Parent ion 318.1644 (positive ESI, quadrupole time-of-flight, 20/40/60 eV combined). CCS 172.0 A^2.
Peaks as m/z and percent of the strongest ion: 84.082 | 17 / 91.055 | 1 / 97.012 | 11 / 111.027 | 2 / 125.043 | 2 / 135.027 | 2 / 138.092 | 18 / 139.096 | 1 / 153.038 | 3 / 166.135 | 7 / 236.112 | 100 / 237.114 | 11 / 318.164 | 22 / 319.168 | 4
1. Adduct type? [M+H]+
2. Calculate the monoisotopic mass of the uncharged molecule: 317.1562
3. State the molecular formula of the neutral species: C17H23N3OS
4. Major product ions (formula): 236.112 C13H18NOS+; 166.135 C9H16N3+; 153.038 C8H9OS+; 138.092 C8H12NO+; 97.012 C5H5S+; 84.082 C5H10N+
5. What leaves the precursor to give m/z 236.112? C4H6N2
6. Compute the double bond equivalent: 8
7. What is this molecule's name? 1-{2-[(4-methyl-1H-pyrazol-1-yl)methyl]pyrrolidin-1-yl}-4-(thiophen-2-yl)butan-1-one
8. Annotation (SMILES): Cc1cnn(CC2CCCN2C(=O)CCCc2cccs2)c1
